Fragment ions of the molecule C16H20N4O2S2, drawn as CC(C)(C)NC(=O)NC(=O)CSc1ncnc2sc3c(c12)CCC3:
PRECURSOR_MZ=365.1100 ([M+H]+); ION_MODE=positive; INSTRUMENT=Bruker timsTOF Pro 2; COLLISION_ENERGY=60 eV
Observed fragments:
peakList = {205.9970: 100, 221.0205: 95, 173.0173: 88, 146.0063: 48, 148.0220: 18, 187.0333: 16, 175.0329: 14, 178.9860: 13, 188.0402: 12, 160.0222: 8, 121.0110: 8, 249.0164: 7, 192.9891: 3, 177.9778: 2, 208.0123: 2, 204.9897: 2}
